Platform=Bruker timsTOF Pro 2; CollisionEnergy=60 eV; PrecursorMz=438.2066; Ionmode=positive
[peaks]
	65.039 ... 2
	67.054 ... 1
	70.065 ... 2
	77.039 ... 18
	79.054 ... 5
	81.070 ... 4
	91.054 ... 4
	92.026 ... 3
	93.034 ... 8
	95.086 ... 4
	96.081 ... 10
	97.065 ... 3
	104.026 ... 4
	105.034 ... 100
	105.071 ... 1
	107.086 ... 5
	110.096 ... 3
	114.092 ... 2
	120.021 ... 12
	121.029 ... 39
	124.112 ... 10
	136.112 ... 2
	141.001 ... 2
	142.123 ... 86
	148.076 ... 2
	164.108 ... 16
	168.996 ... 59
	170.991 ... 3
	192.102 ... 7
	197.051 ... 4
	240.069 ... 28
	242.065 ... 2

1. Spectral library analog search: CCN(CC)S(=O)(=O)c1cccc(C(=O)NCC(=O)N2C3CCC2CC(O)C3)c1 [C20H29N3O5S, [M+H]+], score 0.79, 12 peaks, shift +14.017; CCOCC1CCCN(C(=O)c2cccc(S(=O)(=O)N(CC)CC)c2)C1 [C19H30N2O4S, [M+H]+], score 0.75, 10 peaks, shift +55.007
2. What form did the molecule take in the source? [M+H]+
3. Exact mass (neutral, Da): 437.1984
4. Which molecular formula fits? C21H31N3O5S
5. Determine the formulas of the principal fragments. 240.069 C11H14NO3S+, 168.996 C7H5O3S+, 142.123 C8H16NO+, 121.029 C7H5O2+, 105.034 C7H5O+
6. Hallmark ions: 105.034 = benzoyl; 77.039 = phenyl
7. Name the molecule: 3-(diethylsulfamoyl)-N-(2-{octahydro-1H-pyrano[4,3-b]pyridin-1-yl}-2-oxoethyl)benzamide
8. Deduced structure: CCN(CC)S(=O)(=O)c1cccc(C(=O)NCC(=O)N2CCCC3COCCC32)c1
